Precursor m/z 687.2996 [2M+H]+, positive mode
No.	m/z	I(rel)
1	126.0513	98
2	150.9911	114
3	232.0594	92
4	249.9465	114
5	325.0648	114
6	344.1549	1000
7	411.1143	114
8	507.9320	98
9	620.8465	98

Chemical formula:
C17H21N5OS
Fragment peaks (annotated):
344.1549 C17H22N5OS+
Instrument:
Bruker timsTOF Pro 2
Energy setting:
stepped 20/40/60 eV
Collision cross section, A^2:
234.9
